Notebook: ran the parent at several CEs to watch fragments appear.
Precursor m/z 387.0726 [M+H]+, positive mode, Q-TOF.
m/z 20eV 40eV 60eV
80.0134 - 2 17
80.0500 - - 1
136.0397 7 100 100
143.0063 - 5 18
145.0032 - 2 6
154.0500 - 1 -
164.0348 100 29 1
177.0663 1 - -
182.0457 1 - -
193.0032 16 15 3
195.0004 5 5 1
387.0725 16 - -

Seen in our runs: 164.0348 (C8H6NO3+) tops the low-energy scan, 136.0397 (C7H6NO2+) tops the high-energy scan.
1. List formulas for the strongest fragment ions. 193.0032 C8H5ClF3+; 164.0348 C8H6NO3+; 136.0397 C7H6NO2+; 80.0134 C4H2NO+
2. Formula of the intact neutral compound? C17H14ClF3N2O3
3. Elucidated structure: CN(C(=O)c1ccc2c(n1)OCCO2)C(c1ccc(Cl)cc1)C(F)(F)F
